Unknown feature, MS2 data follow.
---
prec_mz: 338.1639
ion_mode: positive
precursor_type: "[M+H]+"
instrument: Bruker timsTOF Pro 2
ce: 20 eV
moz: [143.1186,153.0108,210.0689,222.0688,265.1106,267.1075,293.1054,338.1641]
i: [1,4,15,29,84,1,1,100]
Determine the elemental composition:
C17H24ClN3O2
SMILES:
Cc1ccc(C(=O)N2CCCN(CC(=O)N(C)C)CC2)cc1Cl
